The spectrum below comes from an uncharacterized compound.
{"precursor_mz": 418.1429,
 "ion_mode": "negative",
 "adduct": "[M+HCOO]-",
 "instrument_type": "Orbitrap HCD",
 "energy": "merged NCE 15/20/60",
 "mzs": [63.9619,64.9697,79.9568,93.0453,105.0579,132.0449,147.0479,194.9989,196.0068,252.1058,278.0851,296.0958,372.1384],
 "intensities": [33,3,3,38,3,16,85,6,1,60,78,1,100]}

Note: [M+HCOO]- assumed; M = 418.1429 - 44.9982 = 373.1447 Da.
Of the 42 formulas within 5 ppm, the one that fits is C19H23N3O3S (-3.5 ppm, RDBE 10).
Identify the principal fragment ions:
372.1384 C19H22N3O3S-, loss of formic acid from the adduct (CH2O2)
278.0851 C14H16NO3S-, loss of C6H8N2O2
252.1058 C13H18NO2S-, loss of C7H6N2O3
194.9989 C8H5NO3S-, loss of C12H19N2O2
147.0479 C6H11O2S-, loss of C14H13N3O3
132.0449 C8H6NO-, loss of C12H18N2O4S
93.0453 C5H5N2-, loss of C15H19NO5S
79.9568 O3S-, loss of C20H24N3O2
63.9619 O2S-, loss of C20H24N3O3
Fragment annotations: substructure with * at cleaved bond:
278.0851 *C(=O)Nc1cccc(CS(=O)(=O)C2CCCCC2)c1
252.1058 *Nc1cccc(CS(=O)(=O)C2CCCCC2)c1
194.9989 *C(=O)Nc1cccc(CS(*)(=O)=O)c1
147.0479 *S(=O)(=O)C1CCCCC1
Identified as O=C(Nc1cccnc1)Nc1cccc(CS(=O)(=O)C2CCCCC2)c1 (molecular formula C19H23N3O3S).
